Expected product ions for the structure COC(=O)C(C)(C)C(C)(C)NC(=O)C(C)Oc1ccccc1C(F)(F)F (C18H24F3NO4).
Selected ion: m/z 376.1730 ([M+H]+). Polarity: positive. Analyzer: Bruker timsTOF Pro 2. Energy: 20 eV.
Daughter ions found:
73.065 14 C4H9O+
83.086 19 C6H11+
111.081 2 C7H11O+
143.107 19 C8H15O2+
166.067 34
186.073 4 C9H10F2NO+
214.068 75
234.074 22 C10H11F3NO2+
274.105 65 C13H15F3NO2+
316.151 5 C16H21F3NO2+
344.147 100 C17H21F3NO3+
356.166 5 C18H24F2NO4+
376.173 15 C18H25F3NO4+
Ion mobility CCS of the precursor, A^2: 178.5
